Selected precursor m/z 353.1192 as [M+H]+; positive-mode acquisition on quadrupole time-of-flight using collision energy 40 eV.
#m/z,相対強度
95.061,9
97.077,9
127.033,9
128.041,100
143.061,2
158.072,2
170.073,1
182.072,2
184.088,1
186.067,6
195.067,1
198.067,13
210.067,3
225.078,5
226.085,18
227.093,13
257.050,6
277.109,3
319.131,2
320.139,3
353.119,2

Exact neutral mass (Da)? 352.1106. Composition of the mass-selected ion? C17H17N6OS+. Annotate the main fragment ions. 227.093 C12H11N4O+, 226.085 C12H10N4O+, 128.041 C5H8N2S+, 127.033 C5H7N2S+, 97.077 C5H9N2+. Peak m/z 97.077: C5H9N2+. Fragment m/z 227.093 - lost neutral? C5H6N2S. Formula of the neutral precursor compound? C17H16N6OS. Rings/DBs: 13. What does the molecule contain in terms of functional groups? thioether; benzene ring; imidazole; pyrazole; pyrimidine. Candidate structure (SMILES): Cc1nc(SCc2nc3c(cnn3-c3ccccc3)c(=O)[nH]2)[nH]c1C.
